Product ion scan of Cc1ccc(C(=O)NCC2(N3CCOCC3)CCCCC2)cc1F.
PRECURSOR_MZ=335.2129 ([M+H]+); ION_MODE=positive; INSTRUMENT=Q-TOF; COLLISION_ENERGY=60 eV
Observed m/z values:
Ion m/z	relative abundance	Annotation
109.0450	100	C7H6F+
137.0402	86	C8H6FO+
95.0856	20	C7H11+
88.0756	18	C4H10NO+
83.0291	11
111.0610	11	C7H8F+
67.0542	9	C5H7+
93.0701	4	C7H9+
70.0651	4	C4H8N+
154.0662	3	C8H9FNO+
91.0542	2	C7H7+
